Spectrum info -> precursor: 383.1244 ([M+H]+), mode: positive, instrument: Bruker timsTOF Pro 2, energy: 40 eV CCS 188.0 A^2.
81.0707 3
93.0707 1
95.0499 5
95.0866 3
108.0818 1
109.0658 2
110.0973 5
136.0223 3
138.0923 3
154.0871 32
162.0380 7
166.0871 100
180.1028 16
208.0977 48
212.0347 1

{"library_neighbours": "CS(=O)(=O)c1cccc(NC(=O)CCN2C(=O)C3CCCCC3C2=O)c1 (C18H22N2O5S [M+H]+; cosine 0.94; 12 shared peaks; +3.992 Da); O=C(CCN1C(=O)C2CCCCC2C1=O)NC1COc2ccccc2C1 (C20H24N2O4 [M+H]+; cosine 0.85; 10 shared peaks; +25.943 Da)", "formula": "C18H20F2N2O3S", "smiles": "O=C(CCN1C(=O)C2CCCCC2C1=O)Nc1ccccc1SC(F)F"}
